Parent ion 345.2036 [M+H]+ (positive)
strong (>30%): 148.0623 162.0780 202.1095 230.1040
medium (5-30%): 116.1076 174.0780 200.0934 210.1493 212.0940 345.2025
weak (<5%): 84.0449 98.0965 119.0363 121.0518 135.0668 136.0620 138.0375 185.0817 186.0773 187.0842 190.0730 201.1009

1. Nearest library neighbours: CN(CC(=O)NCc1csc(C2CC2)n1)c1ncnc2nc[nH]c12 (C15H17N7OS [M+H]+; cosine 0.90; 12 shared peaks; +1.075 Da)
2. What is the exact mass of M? 344.1961
3. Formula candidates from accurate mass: C17H24N6O2 (+0.7 ppm), C14H25FN6O3 (-2.6 ppm), C12H25ClN10 (+3.2 ppm), C14H28N6O2S (-9.1 ppm); 37 CHNOPSFCl formulas within 10 ppm
4. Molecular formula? C17H24N6O2
5. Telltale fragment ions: 136.0620 = protonated adenine
6. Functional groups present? amide, piperidine, morpholine, imidazole, pyrimidine
7. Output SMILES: CC1CN(C(=O)C2CCN(c3ncnc4nc[nH]c34)CC2)CC(C)O1
8. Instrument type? Bruker timsTOF Pro 2
9. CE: 40 eV
10. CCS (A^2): 191.3
